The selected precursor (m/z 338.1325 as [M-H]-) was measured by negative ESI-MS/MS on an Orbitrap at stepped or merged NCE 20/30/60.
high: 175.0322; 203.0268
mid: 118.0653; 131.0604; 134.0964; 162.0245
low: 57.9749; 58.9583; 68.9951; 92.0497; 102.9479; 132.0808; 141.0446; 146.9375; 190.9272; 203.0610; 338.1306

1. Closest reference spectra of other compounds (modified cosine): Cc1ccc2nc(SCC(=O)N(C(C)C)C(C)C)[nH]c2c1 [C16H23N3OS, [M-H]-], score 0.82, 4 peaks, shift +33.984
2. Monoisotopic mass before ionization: 339.1405
3. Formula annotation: C19H21N3OS
4. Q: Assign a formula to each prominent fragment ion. 203.0268 C10H7N2OS-; 175.0322 C9H7N2S-; 134.0964 C9H12N-; 131.0604 C8H7N2-; 118.0653 C8H8N-
5. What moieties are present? amide, thioether, benzene ring, imidazole
6. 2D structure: Cc1cccc2[nH]c(SCC(=O)N(c3ccccc3)C(C)C)nc12
